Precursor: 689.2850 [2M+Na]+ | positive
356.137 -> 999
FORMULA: C20H19N3O2
FRAGMENTS: 356.137 C20H19N3NaO2+
INSTRUMENT: Bruker timsTOF Pro 2
COLLISION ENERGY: 40 eV
CCS: 262.0
